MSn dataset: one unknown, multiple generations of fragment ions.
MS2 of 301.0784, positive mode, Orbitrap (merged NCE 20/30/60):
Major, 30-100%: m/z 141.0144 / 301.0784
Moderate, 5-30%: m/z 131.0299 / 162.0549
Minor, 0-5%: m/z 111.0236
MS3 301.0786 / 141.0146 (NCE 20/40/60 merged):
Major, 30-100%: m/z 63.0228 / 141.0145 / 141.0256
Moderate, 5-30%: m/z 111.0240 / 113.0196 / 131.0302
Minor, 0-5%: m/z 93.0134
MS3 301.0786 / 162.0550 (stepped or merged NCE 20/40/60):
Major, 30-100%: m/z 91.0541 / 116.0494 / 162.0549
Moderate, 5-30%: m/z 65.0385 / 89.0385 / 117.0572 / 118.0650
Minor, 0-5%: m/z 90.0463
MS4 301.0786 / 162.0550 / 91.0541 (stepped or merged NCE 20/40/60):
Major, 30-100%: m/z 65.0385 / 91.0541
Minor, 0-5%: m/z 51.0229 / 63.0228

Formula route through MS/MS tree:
C16H11F2N2O2+, minus C9H8N2O gives C7H3F2O+
- PRECURSOR_TYPE: [M+H]+
- Assigned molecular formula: C16H10F2N2O2
- Proposed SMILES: O=C(Nc1nc(-c2ccccc2)co1)c1ccc(F)cc1F
